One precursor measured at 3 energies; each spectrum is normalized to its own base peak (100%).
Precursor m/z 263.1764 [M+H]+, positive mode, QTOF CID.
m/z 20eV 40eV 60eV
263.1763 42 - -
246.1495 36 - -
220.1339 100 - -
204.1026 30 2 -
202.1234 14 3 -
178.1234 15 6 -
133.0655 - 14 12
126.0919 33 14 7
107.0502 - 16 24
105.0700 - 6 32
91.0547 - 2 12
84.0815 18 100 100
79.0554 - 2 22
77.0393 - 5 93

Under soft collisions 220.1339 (C13H18NO2+) leads; under hard collisions 84.0815 (C5H10N+) leads.
1. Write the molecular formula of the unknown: C15H22N2O2
2. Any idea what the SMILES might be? CC(N)CC(=O)N1CCC(Oc2ccccc2)CC1
